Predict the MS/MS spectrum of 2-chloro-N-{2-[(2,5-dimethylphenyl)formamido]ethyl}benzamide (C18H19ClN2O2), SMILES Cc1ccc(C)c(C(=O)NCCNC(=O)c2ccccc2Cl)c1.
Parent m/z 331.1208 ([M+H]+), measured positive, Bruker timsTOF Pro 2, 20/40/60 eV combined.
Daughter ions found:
30-100%: 105.0706, 133.0658. 5-30%: 77.0396, 79.0553, 103.0548. 0-5%: 181.0536, 182.0377, 331.1218.
Collision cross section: 180.9
